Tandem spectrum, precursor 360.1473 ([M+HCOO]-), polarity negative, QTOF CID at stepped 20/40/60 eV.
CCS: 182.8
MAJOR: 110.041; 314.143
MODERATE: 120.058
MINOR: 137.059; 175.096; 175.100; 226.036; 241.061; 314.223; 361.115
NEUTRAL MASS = 315.1495
CANDIDATE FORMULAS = C16H18FN5O (-1.4 ppm), C13H19F2N5O2 (-5.0 ppm), C14H23FN3O2P (-6.6 ppm); 33 CHNOPSFCl formulas within 10 ppm
FORMULA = C16H18FN5O
NEUTRAL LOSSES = CH2O2 (formic acid from the adduct) to 314.143
SMILES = c1(C(=O)N2CCC(Nc3ccc(F)cc3)CC2)nccnc1N
